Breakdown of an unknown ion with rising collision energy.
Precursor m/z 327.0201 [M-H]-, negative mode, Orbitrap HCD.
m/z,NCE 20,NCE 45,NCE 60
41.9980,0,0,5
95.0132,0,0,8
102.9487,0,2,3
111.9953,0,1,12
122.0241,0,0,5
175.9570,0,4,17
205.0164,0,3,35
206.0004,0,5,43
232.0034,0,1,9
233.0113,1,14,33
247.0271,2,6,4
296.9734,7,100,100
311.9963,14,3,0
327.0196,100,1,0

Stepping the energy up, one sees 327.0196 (C13H12ClN2O4S-) lose its lead to 296.9734 (C11H6ClN2O4S-).
Q: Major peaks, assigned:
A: 311.9963 C12H9ClN2O4S-; 296.9734 C11H6ClN2O4S-; 175.9570 C5H3ClNO2S-; 111.9953 C5H3ClN-
Q: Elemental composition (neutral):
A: C13H13ClN2O4S
Q: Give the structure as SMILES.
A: COc1ccc(OC)c(NS(=O)(=O)c2ccc(Cl)nc2)c1
